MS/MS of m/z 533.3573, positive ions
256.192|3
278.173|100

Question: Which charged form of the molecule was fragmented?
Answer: [2M+Na]+
Question: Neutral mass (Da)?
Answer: 255.1834
Question: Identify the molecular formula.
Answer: C14H25NO3
Question: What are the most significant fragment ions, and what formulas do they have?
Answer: 278.173 C14H25NNaO3+
Question: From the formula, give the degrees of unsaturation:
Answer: 3
Question: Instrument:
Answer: Bruker timsTOF Pro 2
Question: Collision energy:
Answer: 20 eV
Question: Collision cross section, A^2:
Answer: 244.9
